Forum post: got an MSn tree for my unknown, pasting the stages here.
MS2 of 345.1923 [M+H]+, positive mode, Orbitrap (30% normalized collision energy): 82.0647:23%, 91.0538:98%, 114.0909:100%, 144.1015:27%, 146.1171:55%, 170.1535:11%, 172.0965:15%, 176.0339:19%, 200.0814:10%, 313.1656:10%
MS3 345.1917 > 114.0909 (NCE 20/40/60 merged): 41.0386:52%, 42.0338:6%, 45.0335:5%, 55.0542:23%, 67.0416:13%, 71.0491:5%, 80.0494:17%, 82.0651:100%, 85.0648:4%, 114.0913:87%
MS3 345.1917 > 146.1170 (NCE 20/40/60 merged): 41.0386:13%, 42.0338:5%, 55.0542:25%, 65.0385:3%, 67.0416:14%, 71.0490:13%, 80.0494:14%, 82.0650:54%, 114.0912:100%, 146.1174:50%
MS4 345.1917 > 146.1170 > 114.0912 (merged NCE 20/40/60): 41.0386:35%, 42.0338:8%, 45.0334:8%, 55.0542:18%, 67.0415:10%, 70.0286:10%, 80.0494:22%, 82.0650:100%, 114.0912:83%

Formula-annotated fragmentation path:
C18H25N4O3+ -(C12H13N3O2)-> C6H12NO+
C18H25N4O3+ -(C11H9N3O)-> C7H16NO2+ -(CH4O)-> C6H12NO+
FORMULA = C18H24N4O3
SMILES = COCC1CC(OC)CN1C(=O)Nc1cnn(Cc2ccccc2)c1
